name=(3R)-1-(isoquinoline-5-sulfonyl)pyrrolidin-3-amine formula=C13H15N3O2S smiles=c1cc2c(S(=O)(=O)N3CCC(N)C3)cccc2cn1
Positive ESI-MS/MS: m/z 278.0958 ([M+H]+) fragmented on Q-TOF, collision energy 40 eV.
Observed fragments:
m/z 102.0464 | 3 / 103.0561 | 2 / 117.0582 | 3 / 118.0655 | 6 / 128.0499 | 46 C9H6N+ / 129.0578 | 100 C9H7N+ / 130.0652 | 35 C9H8N+ / 144.0440 | 3 / 145.0530 | 12 / 146.0607 | 58 / 194.0284 | 8 C9H8NO2S+
